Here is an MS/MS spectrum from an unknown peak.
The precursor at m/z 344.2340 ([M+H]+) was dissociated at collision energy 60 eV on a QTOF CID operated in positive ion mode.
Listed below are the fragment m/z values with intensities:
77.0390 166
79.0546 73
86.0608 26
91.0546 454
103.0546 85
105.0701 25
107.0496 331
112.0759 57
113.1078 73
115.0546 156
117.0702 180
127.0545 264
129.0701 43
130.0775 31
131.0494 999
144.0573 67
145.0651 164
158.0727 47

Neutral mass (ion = [M+H]+): 344.2340 - 1.0073 = 343.2267 Da.
10 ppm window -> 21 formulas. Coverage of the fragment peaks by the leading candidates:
C20H29N3O2 +2.2 ppm, 99%
C15H30ClN7 +4.7 ppm, 73%
C13H26FN9O +6.7 ppm, 49%
C16H25N9 +10.0 ppm, 48%
Record: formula C20H29N3O2; mass accuracy +2.2 ppm; RDBE 8; chosen by fragment support.
Can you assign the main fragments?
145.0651 C10H9O+, loss of C10H21N3O
131.0494 C9H7O+, loss of C11H23N3O
127.0545 C10H7+, loss of C10H23N3O2
117.0702 C9H9+, loss of C11H21N3O2
107.0496 C7H7O+, loss of C13H23N3O
91.0546 C7H7+, loss of C13H23N3O2; benzyl/tropylium
77.0390 C6H5+, loss of C14H25N3O2; phenyl
Structure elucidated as CC(=O)N1CCN(CCNC2CC3(CCC3)Oc3ccccc32)CC1; its formula is C20H29N3O2.
